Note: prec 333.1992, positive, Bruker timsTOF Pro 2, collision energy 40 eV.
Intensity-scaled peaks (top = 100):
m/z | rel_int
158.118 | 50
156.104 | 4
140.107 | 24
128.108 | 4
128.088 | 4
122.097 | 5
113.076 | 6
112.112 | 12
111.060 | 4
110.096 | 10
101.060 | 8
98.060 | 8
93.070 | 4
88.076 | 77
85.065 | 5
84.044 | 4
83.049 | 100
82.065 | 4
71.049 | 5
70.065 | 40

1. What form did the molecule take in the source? [M+H]+
2. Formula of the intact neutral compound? C16H26F2N2O3
3. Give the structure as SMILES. CC1CN(C(=O)NCC2CCC(F)(F)CC2)CC2(CCOC2)O1
